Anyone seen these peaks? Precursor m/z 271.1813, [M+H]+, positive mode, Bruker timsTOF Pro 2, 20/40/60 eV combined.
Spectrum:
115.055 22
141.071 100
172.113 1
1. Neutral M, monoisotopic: 270.1732
2. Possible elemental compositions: C14H23FN2O2 (-1.2 ppm), C17H22N2O (+3.0 ppm), C7H20F2N8O (+4.5 ppm), C11H24F2N2O3 (-5.5 ppm), C10H19FN8 (+8.7 ppm); 11 CHNOPSFCl formulas within 10 ppm
3. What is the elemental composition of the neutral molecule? C17H22N2O
4. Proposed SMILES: CC(C)C(N)C(=O)N(C)Cc1cccc2ccccc12
